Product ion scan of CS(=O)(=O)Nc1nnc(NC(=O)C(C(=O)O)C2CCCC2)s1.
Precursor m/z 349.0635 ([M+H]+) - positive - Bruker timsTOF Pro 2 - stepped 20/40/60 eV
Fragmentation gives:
BIG PEAKS (over 30%): 220.9799 [C4H5N4O3S2+]. MID-SIZE PEAKS (5 to 30%): 349.0637 [C11H17N4O5S2+],143.0024 [C3H3N4OS+],141.9948,116.0154,195.0006 [C3H7N4O2S2+]. SMALL PEAKS (up to 5%): 73.9939,331.0533 [C11H15N4O4S2+],81.0704 [C6H9+],305.0738 [C10H17N4O3S2+].
CCS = 181.6
